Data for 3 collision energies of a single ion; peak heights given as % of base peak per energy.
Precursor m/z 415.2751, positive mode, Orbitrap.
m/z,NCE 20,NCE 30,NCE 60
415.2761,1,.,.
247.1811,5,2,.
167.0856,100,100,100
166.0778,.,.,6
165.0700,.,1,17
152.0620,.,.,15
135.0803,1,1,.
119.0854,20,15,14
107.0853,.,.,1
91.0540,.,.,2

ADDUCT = [M+H]+
FRAGMENTS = 167.0856 C13H11+, 165.0700 C13H9+, 119.0854 C9H11+
FORMULA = C28H34N2O
CLASS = Benzenoids > Benzene and substituted derivatives > Diphenylmethanes
SMILES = c1ccc(CCCN2CCN(CCOC(c3ccccc3)c3ccccc3)CC2)cc1
